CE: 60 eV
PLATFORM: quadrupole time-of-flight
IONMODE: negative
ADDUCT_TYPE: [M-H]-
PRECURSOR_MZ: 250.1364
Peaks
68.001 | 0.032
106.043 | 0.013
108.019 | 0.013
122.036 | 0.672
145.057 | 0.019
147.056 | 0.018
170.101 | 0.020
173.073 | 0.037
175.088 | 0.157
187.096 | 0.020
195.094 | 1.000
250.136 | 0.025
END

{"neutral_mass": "251.1434", "precursor_ion": "C13H17FN3O-", "fragments": "195.094 C10H12FN2O-, 175.088 C10H11N2O-, 122.036 C5H4N3O-", "formula": "C13H18FN3O", "groups": "amide, pyrazole", "smiles": "N(C(=O)C12CCC(F)(CC1)CC2)c1cc(C)n[nH]1"}
